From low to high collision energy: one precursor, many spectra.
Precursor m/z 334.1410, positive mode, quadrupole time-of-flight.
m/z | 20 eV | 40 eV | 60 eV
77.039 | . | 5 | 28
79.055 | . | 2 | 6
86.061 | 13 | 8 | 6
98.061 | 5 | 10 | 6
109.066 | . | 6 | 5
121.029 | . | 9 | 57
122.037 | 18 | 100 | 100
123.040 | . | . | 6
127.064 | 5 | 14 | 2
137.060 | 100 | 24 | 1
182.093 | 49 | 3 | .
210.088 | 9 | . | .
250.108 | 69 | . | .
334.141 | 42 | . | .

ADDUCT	[M+H]+
FRAGMENTS	250.108 C13H16NO4+, 182.093 C8H12N3O2+, 137.060 C8H9O2+, 127.064 C6H9NO2+, 121.029 C7H5O2+, 86.061 C4H8NO+, 77.039 C6H5+
FORMULA	C16H19N3O5
SMILES	COc1ccccc1OCC(=O)N1CCOCC1c1nc(C)no1
